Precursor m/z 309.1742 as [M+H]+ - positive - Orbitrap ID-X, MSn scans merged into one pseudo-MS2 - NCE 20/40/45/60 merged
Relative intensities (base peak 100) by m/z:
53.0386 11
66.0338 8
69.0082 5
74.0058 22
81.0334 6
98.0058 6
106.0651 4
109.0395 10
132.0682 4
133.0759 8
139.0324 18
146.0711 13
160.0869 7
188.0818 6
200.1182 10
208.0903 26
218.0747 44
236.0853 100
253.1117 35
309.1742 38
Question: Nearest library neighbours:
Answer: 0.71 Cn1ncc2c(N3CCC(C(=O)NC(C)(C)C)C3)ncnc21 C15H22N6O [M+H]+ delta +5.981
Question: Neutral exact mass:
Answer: 308.1671
Question: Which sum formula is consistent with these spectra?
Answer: C15H24N4OS
Question: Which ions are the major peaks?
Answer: 253.1117 C11H17N4OS+; 236.0853 C11H14N3OS+; 218.0747 C11H12N3S+
Question: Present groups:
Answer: amide, thioether, pyrrolidine, pyrimidine
Question: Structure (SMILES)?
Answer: CSc1nc(C)cc(N2CCC(C(=O)NC(C)(C)C)C2)n1
Question: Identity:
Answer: N-tert-butyl-1-[6-methyl-2-(methylsulfanyl)pyrimidin-4-yl]pyrrolidine-3-carboxamide
